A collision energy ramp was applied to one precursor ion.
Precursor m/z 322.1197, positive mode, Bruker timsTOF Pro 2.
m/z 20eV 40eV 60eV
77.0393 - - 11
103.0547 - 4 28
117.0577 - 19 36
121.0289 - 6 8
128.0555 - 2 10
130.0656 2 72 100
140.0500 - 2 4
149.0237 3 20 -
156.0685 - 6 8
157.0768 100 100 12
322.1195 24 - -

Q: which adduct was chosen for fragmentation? [M+H]+. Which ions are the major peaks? 157.0768 C10H9N2+, 149.0237 C8H5O3+, 117.0577 C8H7N+, 77.0393 C6H5+. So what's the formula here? C18H15N3O3. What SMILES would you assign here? O=C(O)c1ccc(C(=O)NCc2ccccc2-n2cccn2)cc1.
